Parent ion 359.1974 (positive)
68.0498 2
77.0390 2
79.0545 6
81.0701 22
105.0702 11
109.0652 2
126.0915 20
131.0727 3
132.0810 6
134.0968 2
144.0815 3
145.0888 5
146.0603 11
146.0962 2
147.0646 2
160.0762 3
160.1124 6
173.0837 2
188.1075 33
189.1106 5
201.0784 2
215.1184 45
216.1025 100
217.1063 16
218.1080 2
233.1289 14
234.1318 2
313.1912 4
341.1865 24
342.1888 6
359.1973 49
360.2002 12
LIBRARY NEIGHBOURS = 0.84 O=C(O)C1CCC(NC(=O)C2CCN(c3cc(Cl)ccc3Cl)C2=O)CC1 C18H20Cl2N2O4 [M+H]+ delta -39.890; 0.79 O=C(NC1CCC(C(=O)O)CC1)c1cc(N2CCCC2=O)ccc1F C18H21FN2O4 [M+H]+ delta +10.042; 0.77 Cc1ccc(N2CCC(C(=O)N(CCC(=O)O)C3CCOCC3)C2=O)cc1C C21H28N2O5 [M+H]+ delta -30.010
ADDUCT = [M+H]+
FORMULA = C20H26N2O4
FRAGMENTS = 341.1865 C20H25N2O3+, 233.1289 C13H17N2O2+, 216.1025 C13H14NO2+, 215.1184 C13H15N2O+, 188.1075 C12H14NO+, 126.0915 C7H12NO+, 105.0702 C8H9+, 81.0701 C6H9+
SMILES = Cc1ccc(N2CCC(C(=O)NC3CCC(C(=O)O)CC3)C2=O)cc1C
INSTRUMENT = Bruker timsTOF Pro 2
COLLISION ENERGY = 20/40/60 eV combined
CCS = 194.3
